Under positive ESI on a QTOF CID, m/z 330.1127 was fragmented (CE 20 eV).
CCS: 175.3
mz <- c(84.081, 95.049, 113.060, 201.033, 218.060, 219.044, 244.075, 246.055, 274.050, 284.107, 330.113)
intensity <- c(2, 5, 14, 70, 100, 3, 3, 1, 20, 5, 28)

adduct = [M+H]+
formula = C13H19N3O5S
fragments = 284.107 C12H18N3O3S+; 274.050 C9H12N3O5S+; 218.060 C7H12N3O3S+; 201.033 C7H9N2O3S+; 113.060 C6H9O2+
smiles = c1(S(=O)(=O)NC(CC(=C)C)C(=O)O)cnn(C2CCOC2)c1
